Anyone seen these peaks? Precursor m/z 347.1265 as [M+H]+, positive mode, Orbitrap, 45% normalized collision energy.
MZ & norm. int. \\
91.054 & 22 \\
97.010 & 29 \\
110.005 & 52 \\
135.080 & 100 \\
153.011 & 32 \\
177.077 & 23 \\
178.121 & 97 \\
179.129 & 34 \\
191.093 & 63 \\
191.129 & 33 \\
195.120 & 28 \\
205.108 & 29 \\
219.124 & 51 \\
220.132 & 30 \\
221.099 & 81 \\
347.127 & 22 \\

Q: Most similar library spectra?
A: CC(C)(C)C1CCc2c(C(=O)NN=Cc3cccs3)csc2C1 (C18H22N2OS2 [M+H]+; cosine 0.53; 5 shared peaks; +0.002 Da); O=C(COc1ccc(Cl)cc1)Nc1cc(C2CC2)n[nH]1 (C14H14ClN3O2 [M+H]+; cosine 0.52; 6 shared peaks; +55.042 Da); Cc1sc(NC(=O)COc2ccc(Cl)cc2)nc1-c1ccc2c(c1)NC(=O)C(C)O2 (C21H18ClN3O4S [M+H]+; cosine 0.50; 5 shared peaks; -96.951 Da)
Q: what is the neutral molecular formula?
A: C17H19ClN4O2
Q: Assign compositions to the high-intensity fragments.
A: 219.124 C11H15N4O+, 191.129 C10H15N4+, 191.093 C9H11N4O+, 179.129 C9H15N4+, 178.121 C9H14N4+
Q: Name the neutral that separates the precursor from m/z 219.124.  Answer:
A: C6H5ClO
Q: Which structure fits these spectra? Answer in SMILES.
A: O=C(COc1ccc(Cl)cc1)Nc1cc(N2CCCCC2)ncn1
